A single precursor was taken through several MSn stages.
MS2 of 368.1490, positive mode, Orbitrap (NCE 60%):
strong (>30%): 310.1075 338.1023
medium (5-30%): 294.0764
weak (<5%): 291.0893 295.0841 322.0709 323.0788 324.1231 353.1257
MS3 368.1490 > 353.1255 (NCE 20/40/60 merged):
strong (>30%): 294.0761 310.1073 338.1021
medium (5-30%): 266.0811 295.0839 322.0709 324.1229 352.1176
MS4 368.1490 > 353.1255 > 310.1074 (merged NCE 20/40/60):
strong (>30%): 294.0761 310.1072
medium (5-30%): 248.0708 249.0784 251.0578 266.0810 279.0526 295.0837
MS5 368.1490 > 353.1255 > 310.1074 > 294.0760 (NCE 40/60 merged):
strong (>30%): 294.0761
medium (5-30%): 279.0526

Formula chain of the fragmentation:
C21H22NO5+ -(CH3)-> C20H19NO5+ -(C2H3O)-> C18H16NO4+ -(CH4)-> C17H12NO4+
1. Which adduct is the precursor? [M+H]+
2. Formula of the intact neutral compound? C21H21NO5
3. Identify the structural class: Isoquinolines and derivatives
4. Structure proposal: COc1cc2c(cc1OC)-c1cc3ccc(OC)c(OC)c3c(=O)n1CC2
5. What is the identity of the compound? Oxypalmatine
6. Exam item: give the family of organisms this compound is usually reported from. Menispermaceae
